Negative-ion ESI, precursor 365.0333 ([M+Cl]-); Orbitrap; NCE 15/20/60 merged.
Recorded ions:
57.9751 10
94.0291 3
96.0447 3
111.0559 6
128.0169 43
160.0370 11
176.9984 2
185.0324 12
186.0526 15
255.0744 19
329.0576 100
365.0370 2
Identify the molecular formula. C14H13F3N2O2S. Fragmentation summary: 329.0576 C14H12F3N2O2S-; 186.0526 C9H7F3N-; 128.0169 C5H6NOS-; 96.0447 C5H6NO-; 57.9751 CNS-. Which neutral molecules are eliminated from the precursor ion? ClH (hydrogen chloride) to 329.0576. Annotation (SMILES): Cc1nc(SCC(=O)Nc2cccc(C(F)(F)F)c2)oc1C.
